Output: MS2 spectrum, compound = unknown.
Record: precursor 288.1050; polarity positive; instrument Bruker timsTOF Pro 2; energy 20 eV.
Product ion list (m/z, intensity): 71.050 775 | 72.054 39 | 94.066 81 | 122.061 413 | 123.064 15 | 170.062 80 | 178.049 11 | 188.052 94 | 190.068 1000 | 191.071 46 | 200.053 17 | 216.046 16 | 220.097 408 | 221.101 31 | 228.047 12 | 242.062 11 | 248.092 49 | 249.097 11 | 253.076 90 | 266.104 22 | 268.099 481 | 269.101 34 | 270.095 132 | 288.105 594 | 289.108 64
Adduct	[M+H]+
Neutral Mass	287.0969
Precursor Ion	C13H16F2NO4+
Fragments	268.099 C13H15FNO4+; 190.068 C8H10F2NO2+; 71.050 C4H7O+
Neutral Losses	FH (hydrogen fluoride) to 268.099
Formula	C13H15F2NO4
Rdbe	6
Groups	amide, methoxy, benzene ring
Smiles	c1cc(NC(=O)C2CCCO2)cc(OC(F)F)c1OC
